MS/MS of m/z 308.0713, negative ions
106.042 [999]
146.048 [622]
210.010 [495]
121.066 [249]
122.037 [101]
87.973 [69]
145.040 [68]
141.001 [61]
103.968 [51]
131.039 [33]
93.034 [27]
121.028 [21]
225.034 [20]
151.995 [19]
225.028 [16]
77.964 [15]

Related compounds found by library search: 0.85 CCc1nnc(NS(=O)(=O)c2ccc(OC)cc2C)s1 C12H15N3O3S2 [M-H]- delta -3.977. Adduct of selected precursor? [M-H]-. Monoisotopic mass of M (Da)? 309.0783. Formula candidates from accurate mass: C13H15N3O4S (+0.8 ppm), C10H16FN3O5S (-2.9 ppm), C17H7N7 (+7.4 ppm); 56 CHNOPSFCl formulas within 10 ppm. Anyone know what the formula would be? C13H15N3O4S. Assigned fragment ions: 141.001 C6H5O2S-; 122.037 C5H4N3O-; 121.066 C8H9O-; 106.042 C5H4N3-. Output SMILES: COc1ccc(S(=O)(=O)Nc2nnc(C3CC3)o2)c(C)c1. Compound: N-(5-cyclopropyl-1,3,4-oxadiazol-2-yl)-4-methoxy-2-methylbenzene-1-sulfonamide. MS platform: Bruker timsTOF Pro 2. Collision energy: 60 eV. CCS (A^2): 182.7.
